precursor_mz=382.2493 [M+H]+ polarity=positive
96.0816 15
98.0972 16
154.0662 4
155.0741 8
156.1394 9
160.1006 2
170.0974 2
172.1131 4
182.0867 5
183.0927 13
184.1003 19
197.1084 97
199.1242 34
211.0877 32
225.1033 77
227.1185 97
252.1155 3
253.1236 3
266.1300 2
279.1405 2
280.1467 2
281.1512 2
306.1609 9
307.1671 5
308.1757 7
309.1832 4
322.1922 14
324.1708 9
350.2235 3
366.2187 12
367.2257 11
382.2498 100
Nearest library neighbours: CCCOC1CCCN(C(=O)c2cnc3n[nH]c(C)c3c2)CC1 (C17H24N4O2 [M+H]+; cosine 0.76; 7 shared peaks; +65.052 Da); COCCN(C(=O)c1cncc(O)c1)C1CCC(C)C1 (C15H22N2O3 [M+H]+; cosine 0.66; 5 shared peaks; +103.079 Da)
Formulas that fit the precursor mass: C23H31N3O2 (+1.0 ppm), C17H37Cl2N5 (-1.5 ppm), C13H32FN9OS (-3.8 ppm), C16H36N3O5P (+7.3 ppm); 33 CHNOPSFCl formulas within 10 ppm
Which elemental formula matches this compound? C23H31N3O2
Proper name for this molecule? N,N-dimethyl-4-[5-(4-propoxyazepane-1-carbonyl)pyridin-3-yl]aniline
Predicted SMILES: CCCOC1CCCN(C(=O)c2cncc(-c3ccc(N(C)C)cc3)c2)CC1
MS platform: Bruker timsTOF Pro 2
Which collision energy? 40 eV
CCS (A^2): 202.9
